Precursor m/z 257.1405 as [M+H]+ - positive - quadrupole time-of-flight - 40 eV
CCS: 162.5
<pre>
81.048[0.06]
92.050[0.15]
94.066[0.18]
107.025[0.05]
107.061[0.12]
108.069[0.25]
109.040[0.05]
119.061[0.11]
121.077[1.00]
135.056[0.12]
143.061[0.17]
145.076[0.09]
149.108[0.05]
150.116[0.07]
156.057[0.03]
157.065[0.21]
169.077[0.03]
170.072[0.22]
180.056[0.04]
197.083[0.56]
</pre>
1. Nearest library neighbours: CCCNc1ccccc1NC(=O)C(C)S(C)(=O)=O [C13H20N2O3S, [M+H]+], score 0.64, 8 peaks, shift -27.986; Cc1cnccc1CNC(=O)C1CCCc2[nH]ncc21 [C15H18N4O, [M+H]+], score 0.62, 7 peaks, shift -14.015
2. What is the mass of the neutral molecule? 256.1324
3. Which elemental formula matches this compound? C14H16N4O
4. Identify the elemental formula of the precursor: C14H17N4O+
5. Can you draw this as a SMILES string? CCCNc1ccccc1NC(=O)c1ccnnc1
6. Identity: N-[2-(propylamino)phenyl]pyridazine-4-carboxamide
